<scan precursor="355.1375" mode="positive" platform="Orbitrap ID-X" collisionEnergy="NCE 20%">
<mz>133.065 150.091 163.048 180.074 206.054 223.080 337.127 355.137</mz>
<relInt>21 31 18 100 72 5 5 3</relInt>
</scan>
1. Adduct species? [M+H]+
2. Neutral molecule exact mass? 354.1304
3. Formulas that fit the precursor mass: C16H17F3N4O2 (-0.4 ppm), C8H21F3N6O4S (+1.5 ppm), C17H22O8 (-3.5 ppm), C9H14F4N10O (+4.0 ppm); 42 CHNOPSFCl formulas within 5 ppm
4. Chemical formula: C16H17F3N4O2
5. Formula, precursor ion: C16H18F3N4O2+
6. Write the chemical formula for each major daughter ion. 206.054 C7H7F3N3O+; 180.074 C6H9F3N3+; 163.048 C6H6F3N2+; 150.091 C9H12NO+; 133.065 C9H9O+
7. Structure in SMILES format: O=C(NCc1nccn1CC(F)(F)F)NC1c2ccccc2CC1O
